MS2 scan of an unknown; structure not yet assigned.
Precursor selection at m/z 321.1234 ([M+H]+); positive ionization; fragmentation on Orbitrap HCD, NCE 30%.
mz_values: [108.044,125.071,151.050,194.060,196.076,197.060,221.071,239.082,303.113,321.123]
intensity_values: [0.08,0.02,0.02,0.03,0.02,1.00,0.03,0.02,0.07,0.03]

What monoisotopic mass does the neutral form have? 320.1161
What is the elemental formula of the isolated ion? C19H17N2O3+
Can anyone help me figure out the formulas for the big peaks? 303.113 C19H15N2O2+; 197.060 C13H9O2+; 108.044 C6H6NO+
What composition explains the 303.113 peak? C19H15N2O2+
Losses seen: H2O (water) to 303.113
Top-ranked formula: C19H16N2O3
Note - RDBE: 13
Is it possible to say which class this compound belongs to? Diphenylethers
Which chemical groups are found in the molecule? amide, benzene ring, furan
Structural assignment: c1ccccc1Oc1ccccc1C(=O)NN=Cc1ccc(C)o1
